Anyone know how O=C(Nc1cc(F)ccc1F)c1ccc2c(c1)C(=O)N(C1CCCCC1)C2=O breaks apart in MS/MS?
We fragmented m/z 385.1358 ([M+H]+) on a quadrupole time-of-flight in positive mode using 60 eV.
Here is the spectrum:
0-5%: 130.0300 / 101.0195 / 74.0155 [C6H2+]
5-30%: 75.0232 [C6H3+]
30-100%: 103.0180 [C7H3O+] / 174.0195 [C9H4NO3+] / 146.0243
Ion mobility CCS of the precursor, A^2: 199.9
